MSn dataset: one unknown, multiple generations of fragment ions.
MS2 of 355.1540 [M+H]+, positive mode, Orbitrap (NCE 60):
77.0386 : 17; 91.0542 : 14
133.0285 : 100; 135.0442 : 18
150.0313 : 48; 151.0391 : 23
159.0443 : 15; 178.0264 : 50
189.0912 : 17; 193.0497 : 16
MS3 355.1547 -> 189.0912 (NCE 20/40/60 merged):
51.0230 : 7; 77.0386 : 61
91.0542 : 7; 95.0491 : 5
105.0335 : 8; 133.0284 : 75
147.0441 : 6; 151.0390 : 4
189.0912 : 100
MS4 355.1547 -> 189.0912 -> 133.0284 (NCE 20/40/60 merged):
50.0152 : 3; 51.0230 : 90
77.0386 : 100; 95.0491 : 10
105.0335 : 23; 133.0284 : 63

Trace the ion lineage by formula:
C21H23O5+ -(C9H10O3)-> C12H13O2+ -(C4H8)-> C8H5O2+
Q: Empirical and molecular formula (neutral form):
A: C21H22O5
Q: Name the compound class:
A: Linear 1,3-diarylpropanoids / Chalcones and dihydrochalcones
Q: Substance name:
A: Licochalcone D
Q: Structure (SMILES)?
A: COc1c(C=CC(=O)c2ccc(O)c(CC=C(C)C)c2)ccc(O)c1O
Q: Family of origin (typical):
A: Fabaceae
